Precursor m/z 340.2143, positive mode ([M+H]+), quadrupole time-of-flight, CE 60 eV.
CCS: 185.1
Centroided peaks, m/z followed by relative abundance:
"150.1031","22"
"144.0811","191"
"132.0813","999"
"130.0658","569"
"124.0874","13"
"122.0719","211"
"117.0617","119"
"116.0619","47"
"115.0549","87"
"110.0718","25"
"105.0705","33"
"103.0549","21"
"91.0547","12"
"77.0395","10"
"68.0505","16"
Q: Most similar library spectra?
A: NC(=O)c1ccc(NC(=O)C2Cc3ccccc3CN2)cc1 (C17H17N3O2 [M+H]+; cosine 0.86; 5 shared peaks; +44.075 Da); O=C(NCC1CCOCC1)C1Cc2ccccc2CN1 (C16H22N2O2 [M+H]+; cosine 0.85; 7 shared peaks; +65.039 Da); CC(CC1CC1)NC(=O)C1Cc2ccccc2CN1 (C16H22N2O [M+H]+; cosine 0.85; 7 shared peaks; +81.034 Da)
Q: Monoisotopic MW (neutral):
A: 339.2059
Q: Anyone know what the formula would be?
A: C19H25N5O
Q: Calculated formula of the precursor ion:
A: C19H26N5O+
Q: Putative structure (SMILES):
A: CNC(=O)C1Cc2ccccc2CN1Cc1nnc(C2CCC2)n1C
